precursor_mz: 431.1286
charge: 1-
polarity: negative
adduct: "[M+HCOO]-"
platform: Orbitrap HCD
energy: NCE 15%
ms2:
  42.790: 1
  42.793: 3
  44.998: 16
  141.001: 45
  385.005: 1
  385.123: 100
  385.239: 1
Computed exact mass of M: 386.1300. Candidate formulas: C20H22N2O4S (+1.0 ppm), C10H20F2N8O4S (+2.0 ppm), C17H23FN2O5S (-2.0 ppm); 69 CHNOPSFCl formulas within 5 ppm. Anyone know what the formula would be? C20H22N2O4S. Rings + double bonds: 11. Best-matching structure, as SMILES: c1(C(=O)NC2CC(S(=O)(=O)c3ccccc3)C2)cccc(C(=O)N(C)C)c1.
